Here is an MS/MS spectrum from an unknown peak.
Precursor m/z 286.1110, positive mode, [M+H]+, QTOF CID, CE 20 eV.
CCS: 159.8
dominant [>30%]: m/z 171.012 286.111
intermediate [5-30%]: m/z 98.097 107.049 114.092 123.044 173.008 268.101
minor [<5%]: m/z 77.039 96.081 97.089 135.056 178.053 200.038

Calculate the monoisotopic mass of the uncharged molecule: 285.1035. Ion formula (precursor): C13H20NO4S+. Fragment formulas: 268.101 C13H18NO3S+, 171.012 C7H7O3S+, 114.092 C6H12NO+, 107.049 C7H7O+, 98.097 C6H12N+, 96.081 C6H10N+. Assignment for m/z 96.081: C6H10N+. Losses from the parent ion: H2O (water) to 268.101. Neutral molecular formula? C13H19NO4S. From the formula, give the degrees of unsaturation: 5. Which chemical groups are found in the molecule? alcohol, methoxy, sulfonamide, benzene ring, pyrrolidine. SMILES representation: COc1ccc(S(=O)(=O)N2CC(C)C(CO)C2)cc1.
